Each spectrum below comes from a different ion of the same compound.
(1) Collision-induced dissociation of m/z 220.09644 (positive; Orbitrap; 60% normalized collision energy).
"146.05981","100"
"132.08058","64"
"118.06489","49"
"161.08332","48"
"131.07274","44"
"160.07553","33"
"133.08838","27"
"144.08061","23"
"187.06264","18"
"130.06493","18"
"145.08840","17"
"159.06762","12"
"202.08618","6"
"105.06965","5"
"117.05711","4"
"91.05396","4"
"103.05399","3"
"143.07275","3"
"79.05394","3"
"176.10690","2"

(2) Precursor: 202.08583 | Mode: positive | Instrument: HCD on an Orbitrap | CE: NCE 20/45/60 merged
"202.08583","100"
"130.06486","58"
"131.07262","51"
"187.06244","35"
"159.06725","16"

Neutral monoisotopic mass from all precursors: 219.0892 from 220.09644 as [M+H]+, 219.0891 from 202.08583 as [M+H-H2O]+.
Empirical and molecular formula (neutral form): C12H13NO3. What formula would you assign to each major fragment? from the [M+H]+ precursor, 161.08332 C10H11NO+; 160.07553 C10H10NO+; 146.05981 C9H8NO+; 132.08058 C9H10N+; 131.07274 C9H9N+. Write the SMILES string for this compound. COc1ccc2c(c1)c(C(=O)O)c(C)n2C.
